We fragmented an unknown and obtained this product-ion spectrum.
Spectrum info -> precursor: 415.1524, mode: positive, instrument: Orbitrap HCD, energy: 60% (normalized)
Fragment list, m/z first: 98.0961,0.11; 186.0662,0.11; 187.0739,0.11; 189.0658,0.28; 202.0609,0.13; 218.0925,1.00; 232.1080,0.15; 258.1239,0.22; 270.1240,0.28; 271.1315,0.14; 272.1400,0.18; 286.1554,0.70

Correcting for [M+H]+, the parent compound comes out at 415.1524 - 1.0073 = 414.1451 Da.
87 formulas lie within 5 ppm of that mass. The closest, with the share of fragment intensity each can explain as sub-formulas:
C19H19FN6O4 -0.1 ppm, 100%
C16H24Cl2N8O +0.3 ppm, 100%
C20H23N4O4P -1.4 ppm, 100%
C21H23ClN4O3 -1.8 ppm, 100%
C21H23ClN4O3 and C19H19FN6O4 tie on the fragments. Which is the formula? C21H23ClN4O3 (-1.8 ppm, RDBE 12).
The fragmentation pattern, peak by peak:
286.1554 C16H20N3O2+, loss of C5H4ClNO
272.1400 C15H18N3O2+, loss of C6H6ClNO
270.1240 C15H16N3O2+, loss of C6H8ClNO
258.1239 C14H16N3O2+, loss of C7H8ClNO
232.1080 C12H14N3O2+, loss of C9H10ClNO
218.0925 C11H12N3O2+, loss of C10H12ClNO
189.0658 C10H9N2O2+, loss of C11H15ClN2O
Assign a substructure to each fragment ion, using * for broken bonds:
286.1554 *CC1CCN(c2ncnc3cc(OC)c(OC)cc23)CC1
272.1400 *C1CCN(c2ncnc3cc(OC)c(OC)cc23)CC1
270.1240 *C1CCN(c2ncnc3cc(OC)c(OC)cc23)CC1
189.0658 *c1ncnc2cc(OC)c(OC)cc12
With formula C21H23ClN4O3, the structure that explains the spectrum is COc1cc2ncnc(N3CCC(COc4ccncc4Cl)CC3)c2cc1OC.
